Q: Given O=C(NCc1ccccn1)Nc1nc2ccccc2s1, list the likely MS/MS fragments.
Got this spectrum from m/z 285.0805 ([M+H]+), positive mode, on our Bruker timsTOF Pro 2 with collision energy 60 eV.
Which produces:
# major (>30%)
92.050 150.002 177.013
# moderate (5-30%)
65.039 105.046 106.029 109.011 122.007 124.022 134.007 149.017 151.032
# minor (<5%)
90.037 109.077
Collision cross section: 163.6
